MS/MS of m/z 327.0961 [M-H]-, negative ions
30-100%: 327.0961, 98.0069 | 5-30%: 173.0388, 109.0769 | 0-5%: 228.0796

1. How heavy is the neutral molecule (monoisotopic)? 328.1028
2. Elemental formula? C13H20N4O2S2
3. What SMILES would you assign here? CCC(NS(=O)(=O)c1cnn(C(C)C)c1)c1ncc(C)s1
4. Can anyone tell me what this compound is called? N-[1-(5-methyl-1,3-thiazol-2-yl)propyl]-1-(propan-2-yl)-1H-pyrazole-4-sulfonamide
5. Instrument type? Bruker timsTOF Pro 2
6. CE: 20/40/60 eV combined
7. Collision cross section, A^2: 176.5
